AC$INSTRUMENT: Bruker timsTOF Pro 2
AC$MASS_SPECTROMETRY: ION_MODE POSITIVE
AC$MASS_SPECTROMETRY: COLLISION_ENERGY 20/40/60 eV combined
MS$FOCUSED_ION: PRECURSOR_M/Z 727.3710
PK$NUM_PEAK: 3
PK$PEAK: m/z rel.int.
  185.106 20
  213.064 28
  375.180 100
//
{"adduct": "[2M+Na]+", "formula": "C20H24N4O2", "fragments": "375.180 C20H24N4NaO2+; 213.064 C10H10N2NaO2+; 185.106 C10H14N2Na+", "smiles": "Cc1cccc(C2CCCN2C(=O)NCCc2cccc(C(N)=O)c2)n1"}
